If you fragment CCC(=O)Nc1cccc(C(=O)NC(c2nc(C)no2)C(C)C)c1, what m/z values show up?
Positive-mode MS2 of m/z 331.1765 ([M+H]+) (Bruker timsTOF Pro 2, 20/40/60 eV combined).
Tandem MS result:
"质荷比","相对强度"
"92.050","9"
"103.055","3"
"120.081","5"
"133.053","3"
"148.077","22"
"176.071","100"
"331.177","2"
